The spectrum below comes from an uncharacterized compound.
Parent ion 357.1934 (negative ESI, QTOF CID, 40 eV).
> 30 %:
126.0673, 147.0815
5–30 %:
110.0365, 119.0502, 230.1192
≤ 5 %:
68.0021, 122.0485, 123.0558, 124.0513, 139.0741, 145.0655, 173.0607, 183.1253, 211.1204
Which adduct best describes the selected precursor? [M-H]-. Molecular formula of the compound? C19H26N4O3. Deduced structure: CN(C)Cc1nc(C(C)(C)NC(=O)C2CCCc3c(O)cccc32)no1.
